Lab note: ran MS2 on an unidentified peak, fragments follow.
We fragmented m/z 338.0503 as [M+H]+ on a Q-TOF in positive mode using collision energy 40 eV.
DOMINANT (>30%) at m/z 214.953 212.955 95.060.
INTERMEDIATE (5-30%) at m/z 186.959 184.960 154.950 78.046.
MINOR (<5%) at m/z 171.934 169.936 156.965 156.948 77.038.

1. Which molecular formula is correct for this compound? C14H16BrN3O2
2. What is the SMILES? COc1ccc(C(=O)N(C)Cc2nccn2C)cc1Br
